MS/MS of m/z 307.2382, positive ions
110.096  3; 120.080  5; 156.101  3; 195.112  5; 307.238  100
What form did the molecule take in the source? [M+H]+
Predicted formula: C18H30N2O2
What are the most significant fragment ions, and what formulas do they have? 120.080 C8H10N+
RDB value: 5
Groups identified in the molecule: amide, secondary amine, pyrrolidine
What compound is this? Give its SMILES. O=C(NC1CCC2(CCOCC2)CC1)C12CCCC1NCC2
Proper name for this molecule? rac-(3aR,6aS)-N-{3-oxaspiro[5.5]undecan-9-yl}-octahydrocyclopenta[b]pyrrole-3a-carboxamide
Which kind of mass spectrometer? Orbitrap ID-X
Energy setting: NCE 20
